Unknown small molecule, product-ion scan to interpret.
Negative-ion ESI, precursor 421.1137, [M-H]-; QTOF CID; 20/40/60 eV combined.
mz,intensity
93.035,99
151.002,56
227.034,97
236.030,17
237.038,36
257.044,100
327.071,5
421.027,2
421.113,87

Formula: C22H19FN4O2S
Smiles: O=C(NCc1nnc2n1CCC2)c1sc2cccc(F)c2c1COc1ccccc1
